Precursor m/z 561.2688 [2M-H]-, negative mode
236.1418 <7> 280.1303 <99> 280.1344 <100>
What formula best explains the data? C13H19N3O4. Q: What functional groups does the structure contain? carboxylic acid, amide, morpholine, pyrazole. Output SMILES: c1(CC)cc(C(=O)N2CCOCC2CC(=O)O)n(C)n1. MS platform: Bruker timsTOF Pro 2. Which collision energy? 20 eV. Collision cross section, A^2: 229.8.
